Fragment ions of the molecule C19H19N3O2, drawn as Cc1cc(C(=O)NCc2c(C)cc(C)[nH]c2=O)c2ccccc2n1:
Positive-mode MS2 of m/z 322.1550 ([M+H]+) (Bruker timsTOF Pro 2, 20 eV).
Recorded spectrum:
124.0757, 3 (C7H10NO+) | 136.0763, 100 (C8H10NO+) | 187.0873, 38 (C11H11N2O+) | 199.0870, 5 (C12H11N2O+) | 322.1553, 52 (C19H20N3O2+)
